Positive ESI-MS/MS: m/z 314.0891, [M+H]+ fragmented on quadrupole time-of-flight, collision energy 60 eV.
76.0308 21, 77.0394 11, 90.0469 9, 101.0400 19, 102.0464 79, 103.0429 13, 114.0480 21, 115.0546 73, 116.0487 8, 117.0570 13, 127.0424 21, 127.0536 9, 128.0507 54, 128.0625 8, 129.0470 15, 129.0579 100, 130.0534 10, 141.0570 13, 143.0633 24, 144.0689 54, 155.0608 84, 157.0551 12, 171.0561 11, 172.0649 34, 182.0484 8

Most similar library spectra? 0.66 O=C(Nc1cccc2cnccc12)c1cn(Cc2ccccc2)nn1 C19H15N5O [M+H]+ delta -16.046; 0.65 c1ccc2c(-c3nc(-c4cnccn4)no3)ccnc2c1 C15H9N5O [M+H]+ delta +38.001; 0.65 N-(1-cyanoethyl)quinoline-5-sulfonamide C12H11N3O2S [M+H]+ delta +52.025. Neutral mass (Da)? 313.0811. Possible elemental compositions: C15H7N9 (-2.0 ppm), C14H11N5O4 (+2.3 ppm), C9H11F4N5O3 (+6.5 ppm); 50 CHNOPSFCl formulas within 10 ppm. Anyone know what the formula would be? C14H11N5O4. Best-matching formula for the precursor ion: C14H12N5O4+. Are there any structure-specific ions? 77.0394 = phenyl. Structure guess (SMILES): Cc1nc(Cn2nc(-c3cccc([N+](=O)[O-])c3)ccc2=O)no1.
